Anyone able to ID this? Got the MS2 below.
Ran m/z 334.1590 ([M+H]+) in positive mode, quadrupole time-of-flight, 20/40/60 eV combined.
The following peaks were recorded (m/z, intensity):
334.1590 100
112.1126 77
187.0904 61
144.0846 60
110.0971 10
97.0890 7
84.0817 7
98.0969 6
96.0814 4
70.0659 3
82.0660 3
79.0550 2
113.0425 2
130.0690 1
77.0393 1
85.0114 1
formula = C17H23N3O2S
rdbe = 8
smiles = O(C)c1ccccc1Cc1nnc(SCC2CCCN(C)C2)o1
